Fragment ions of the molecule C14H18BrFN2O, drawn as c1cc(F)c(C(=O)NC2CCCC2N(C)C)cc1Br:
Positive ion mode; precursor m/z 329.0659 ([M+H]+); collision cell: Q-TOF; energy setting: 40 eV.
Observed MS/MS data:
172.9402;3
200.9351;100
217.9620;41
284.0092;11
